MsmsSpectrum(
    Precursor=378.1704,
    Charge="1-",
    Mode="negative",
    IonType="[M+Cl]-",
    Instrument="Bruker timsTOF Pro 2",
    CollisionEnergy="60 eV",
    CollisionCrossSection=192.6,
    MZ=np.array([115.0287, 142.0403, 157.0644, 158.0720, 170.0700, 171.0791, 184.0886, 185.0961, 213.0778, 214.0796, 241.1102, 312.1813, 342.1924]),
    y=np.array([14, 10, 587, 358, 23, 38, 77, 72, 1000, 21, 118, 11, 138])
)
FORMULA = C18H25N5O2
SMILES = Cc1nc(-c2cccc(C(=O)NCC(C)N3CCOCC3C)c2)n[nH]1
